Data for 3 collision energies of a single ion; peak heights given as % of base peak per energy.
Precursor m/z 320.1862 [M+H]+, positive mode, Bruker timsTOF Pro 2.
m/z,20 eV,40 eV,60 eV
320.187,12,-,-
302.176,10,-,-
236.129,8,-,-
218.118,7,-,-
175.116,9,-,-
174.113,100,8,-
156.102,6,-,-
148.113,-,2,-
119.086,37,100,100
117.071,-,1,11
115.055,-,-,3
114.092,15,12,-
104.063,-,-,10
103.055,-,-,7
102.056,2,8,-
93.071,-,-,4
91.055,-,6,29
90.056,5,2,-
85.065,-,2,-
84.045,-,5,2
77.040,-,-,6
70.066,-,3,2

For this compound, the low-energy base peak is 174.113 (C8H16NO3+) and the high-energy base peak is 119.086 (C9H11+).
Fragments: 302.176 C18H24NO3+; 174.113 C8H16NO3+; 119.086 C9H11+; 117.071 C9H9+; 114.092 C6H12NO+; 91.055 C7H7+
Formula: C18H25NO4
Name: 3-[2-(2,5-dimethylphenyl)-N-(oxan-4-yl)acetamido]propanoic acid
Smiles: C(CC(=O)O)N(C(=O)Cc1cc(C)ccc1C)C1CCOCC1
